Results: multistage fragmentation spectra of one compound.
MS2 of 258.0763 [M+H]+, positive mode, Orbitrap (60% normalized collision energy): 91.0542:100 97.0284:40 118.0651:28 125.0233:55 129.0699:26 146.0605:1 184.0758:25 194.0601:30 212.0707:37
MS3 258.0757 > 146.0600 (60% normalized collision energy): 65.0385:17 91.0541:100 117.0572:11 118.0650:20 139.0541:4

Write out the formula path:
C14H12NO4+ -(C5H4O3)-> C9H8NO+
1. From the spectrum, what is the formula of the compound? C14H11NO4
2. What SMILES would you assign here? O=C(O)c1occc1CN1C(=O)Cc2ccccc21
